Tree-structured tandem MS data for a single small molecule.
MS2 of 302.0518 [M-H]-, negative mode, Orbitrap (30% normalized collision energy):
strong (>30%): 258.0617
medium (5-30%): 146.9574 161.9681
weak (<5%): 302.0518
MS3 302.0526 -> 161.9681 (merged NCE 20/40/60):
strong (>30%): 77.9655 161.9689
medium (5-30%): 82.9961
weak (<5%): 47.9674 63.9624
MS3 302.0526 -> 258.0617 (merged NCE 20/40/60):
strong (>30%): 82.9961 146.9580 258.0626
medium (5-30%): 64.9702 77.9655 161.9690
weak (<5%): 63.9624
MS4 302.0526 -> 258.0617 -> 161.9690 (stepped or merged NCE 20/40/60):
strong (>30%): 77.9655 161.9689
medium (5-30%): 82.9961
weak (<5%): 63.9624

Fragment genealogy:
C12H16NO4S2- -(C8H12O2)-> C4H4NO2S2-
C12H16NO4S2- -(CO2)-> C11H16NO2S2- -(C7H12)-> C4H4NO2S2-
Question: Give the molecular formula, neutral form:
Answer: C12H17NO4S2
Question: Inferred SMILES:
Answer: CC(C)C1(C(=O)O)CCN(S(=O)(=O)c2cccs2)C1
Question: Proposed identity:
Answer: 3-(propan-2-yl)-1-(thiophene-2-sulfonyl)pyrrolidine-3-carboxylic acid
